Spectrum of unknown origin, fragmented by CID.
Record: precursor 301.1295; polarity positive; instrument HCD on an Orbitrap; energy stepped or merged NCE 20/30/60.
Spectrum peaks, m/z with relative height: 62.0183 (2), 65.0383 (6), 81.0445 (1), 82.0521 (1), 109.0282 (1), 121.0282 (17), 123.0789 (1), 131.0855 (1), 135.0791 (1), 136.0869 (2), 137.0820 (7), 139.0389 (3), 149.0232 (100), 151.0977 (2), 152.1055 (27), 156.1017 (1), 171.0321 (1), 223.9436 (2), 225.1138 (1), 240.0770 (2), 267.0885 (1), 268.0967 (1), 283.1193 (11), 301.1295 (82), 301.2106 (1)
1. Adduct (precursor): [M+H]+
2. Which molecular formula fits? C15H16N4O3
3. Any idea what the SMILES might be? CN(C)c1nccc(CNC(=O)c2ccc3c(c2)OCO3)n1
